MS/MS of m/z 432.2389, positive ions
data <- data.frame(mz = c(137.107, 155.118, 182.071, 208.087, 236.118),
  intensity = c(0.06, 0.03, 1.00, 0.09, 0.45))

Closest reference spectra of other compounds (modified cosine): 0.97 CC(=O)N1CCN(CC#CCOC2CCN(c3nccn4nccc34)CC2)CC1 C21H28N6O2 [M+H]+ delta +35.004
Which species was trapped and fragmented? [M+H]+
Candidate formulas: C17H30F5N5O2 (-0.8 ppm), C25H29N5O2 (-1.2 ppm), C22H30FN5O3 (-3.8 ppm), C23H28F3N5 (+4.5 ppm), C19H33F4NO5 (+5.0 ppm); 44 CHNOPSFCl formulas within 5 ppm
Empirical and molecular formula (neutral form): C25H29N5O2
Anyone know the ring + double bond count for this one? 14
Which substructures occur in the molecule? amide, tertiary amine, nitrile, benzene ring, pyridine, piperidine, piperazine
Propose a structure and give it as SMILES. CC(=O)N1CCN(CC#CCOC2CCN(c3nc4ccccc4cc3C#N)CC2)CC1
Instrument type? Orbitrap ID-X
Collision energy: NCE 45
